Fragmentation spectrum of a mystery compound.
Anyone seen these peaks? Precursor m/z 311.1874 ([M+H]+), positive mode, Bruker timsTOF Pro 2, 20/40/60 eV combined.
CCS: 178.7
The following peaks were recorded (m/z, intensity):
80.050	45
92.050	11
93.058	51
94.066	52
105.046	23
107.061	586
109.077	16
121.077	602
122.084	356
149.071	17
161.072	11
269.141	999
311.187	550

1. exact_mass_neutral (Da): 310.1794
2. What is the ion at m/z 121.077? C7H9N2+
3. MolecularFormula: C18H22N4O
4. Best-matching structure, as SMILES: CC(C)N(C)c1ccc(CNc2ccc3c(c2)C(=O)NC3)cn1
